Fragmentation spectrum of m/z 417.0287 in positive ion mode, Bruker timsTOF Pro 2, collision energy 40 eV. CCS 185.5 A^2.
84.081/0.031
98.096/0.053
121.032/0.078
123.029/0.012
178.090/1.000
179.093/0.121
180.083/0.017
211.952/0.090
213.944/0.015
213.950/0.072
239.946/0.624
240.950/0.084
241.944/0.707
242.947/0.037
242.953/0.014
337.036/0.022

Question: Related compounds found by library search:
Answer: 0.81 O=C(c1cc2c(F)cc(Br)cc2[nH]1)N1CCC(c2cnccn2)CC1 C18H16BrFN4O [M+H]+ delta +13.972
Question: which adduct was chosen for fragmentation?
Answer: [M+H]+
Question: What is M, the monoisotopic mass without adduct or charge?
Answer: 416.0206
Question: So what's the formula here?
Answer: C16H18BrFN2O3S
Question: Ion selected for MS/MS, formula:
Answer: C16H19BrFN2O3S+
Question: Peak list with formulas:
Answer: 239.946 C9H4BrFNO+, 211.952 C8H4BrFN+, 178.090 C7H16NO2S+
Question: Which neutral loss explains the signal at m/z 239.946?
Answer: C7H15NO2S
Question: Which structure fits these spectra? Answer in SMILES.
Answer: CC(CS(C)(=O)=O)N(C(=O)c1cc2c(F)cc(Br)cc2[nH]1)C1CC1
